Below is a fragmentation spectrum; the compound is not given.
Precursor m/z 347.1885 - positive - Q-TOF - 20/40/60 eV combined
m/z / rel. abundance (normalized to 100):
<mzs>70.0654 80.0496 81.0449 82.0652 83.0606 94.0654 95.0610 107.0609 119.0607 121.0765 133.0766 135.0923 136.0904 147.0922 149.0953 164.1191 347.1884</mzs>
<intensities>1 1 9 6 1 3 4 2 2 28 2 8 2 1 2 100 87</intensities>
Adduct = [M+H]+
Formula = C18H23FN4O2
Rdbe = 9
Smiles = O=C(CN1CCCC(c2ccn[nH]2)C1)NCCOc1ccc(F)cc1
